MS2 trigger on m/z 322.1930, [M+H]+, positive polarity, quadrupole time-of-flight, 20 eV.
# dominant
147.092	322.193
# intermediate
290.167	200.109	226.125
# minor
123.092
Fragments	290.167 C16H21FN3O+, 226.125 C12H17FNO2+, 200.109 C10H15FNO2+, 147.092 C9H11N2+
Neutral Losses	CH4O (methanol) to 290.167
Formula	C17H24FN3O2
Smiles	COC1CC(c2nc(C)c(C)[nH]2)N(C(=O)C(F)=C2CCCC2)C1
